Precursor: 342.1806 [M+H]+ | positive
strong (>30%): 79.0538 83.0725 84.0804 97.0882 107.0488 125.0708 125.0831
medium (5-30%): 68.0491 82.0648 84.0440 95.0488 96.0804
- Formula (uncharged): C19H23N3O3
- SMILES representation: O=C(COc1ccccc1)N1CCCC(Oc2cc(C)nc(C)n2)C1
- Which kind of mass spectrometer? Orbitrap ID-X
- CE: 60% (normalized)
